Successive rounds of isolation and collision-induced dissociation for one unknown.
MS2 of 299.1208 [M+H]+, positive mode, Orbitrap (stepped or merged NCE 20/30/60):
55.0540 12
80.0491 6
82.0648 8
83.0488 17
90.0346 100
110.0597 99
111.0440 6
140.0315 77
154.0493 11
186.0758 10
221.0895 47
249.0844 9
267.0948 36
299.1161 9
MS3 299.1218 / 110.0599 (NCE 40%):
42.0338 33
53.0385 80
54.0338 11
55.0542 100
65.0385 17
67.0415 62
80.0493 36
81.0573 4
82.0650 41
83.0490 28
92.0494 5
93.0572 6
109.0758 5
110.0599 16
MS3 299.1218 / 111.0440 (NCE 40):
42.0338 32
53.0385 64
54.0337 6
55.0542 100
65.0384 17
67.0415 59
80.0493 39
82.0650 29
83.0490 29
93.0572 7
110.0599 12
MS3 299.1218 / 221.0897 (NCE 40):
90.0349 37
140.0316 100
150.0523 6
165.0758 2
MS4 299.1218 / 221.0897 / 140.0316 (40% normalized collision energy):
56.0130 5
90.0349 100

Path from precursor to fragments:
C11H18F3N2O4+, minus C5H10F3NO3 gives C6H8NO+
C11H18F3N2O4+, minus C5H11F3N2O2 gives C6H7O2+
C11H18F3N2O4+, minus C2H6O3 gives C9H12F3N2O+, minus C5H7N gives C4H5F3NO+
formula: C11H17F3N2O4
smiles: COC1(C(=O)O)CCN(C(=O)N(C)CC(F)(F)F)CC1
